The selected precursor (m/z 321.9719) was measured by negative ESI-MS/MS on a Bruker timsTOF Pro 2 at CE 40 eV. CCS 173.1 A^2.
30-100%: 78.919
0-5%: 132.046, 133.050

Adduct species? [M-H]-
Anyone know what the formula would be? C13H10BrNO4
Assign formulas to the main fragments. 78.919 Br-
Which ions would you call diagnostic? 78.919 = bromide
Assigned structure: c1(Br)ccc(C(=O)Nc2ccc(C)c(C(=O)O)c2)o1
